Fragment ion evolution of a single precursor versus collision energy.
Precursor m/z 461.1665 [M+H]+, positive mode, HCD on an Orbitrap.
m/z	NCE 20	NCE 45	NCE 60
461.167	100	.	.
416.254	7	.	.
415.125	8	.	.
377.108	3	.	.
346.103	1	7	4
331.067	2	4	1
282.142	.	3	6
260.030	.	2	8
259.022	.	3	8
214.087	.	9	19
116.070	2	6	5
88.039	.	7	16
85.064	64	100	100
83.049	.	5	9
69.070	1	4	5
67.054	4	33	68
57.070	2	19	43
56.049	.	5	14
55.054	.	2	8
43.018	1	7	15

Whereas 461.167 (C19H27F2N4O5S+) is the most intense fragment under gentle conditions, 85.064 (C5H9O+) prevails under harsh ones.
fragments: 88.039 C3H6NO2+; 85.064 C5H9O+; 67.054 C5H7+; 57.070 C4H9+; 56.049 C3H6N+; 43.018 C2H3O+
formula: C19H26F2N4O5S
class: Organoheterocyclic compounds > Diazinanes > Piperazines
smiles: O=S1(=O)CCN(CC2CCCO2)c2c(F)nc(N3CCN(C(=O)OCC)CC3)c(F)c21
